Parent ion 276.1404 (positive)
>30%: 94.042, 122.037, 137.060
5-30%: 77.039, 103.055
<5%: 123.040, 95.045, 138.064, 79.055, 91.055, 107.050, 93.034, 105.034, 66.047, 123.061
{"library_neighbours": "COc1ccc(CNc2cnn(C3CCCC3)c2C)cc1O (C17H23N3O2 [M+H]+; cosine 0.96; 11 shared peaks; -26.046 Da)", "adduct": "[M+H]+", "neutral_mass": "275.1322", "candidate_formulas": "C11H21F4NS (+0.1 ppm), C16H18FNO2 (+3.5 ppm), C19H17NO (+7.7 ppm); 17 CHNOPSFCl formulas within 10 ppm", "formula": "C16H18FNO2", "precursor_ion": "C16H19FNO2+", "fragments": "137.060 C8H9O2+, 122.037 C7H6O2+, 94.042 C6H6O+, 77.039 C6H5+", "smiles": "COc1ccc(CNC(C)c2ccccc2F)cc1O", "name": "5-({[1-(2-fluorophenyl)ethyl]amino}methyl)-2-methoxyphenol", "instrument": "Bruker timsTOF Pro 2", "collision_energy": "60 eV", "ccs": "165.2"}
